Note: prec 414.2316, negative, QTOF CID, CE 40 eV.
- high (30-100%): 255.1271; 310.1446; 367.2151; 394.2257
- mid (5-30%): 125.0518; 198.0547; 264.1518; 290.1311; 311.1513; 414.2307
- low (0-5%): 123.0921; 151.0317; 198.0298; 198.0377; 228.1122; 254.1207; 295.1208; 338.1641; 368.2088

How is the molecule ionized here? [M-H]-. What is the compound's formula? C22H30FN5O2. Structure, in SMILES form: CC(C)Cn1cc(C(=O)Nc2cc(NC(=O)CN3CCCCC3C)ccc2F)cn1.
